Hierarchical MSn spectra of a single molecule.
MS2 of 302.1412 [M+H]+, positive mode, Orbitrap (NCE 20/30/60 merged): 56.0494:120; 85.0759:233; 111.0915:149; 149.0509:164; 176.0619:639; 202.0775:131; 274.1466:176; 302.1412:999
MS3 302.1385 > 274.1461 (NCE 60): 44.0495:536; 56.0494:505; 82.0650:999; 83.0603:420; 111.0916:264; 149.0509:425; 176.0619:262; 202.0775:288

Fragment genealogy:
C15H17FN5O+ -(CO)-> C14H17FN5+
formula	C15H16FN5O
smiles	O=C1CN(C2CN(c3ncnc4ccc(F)cc34)C2)CCN1
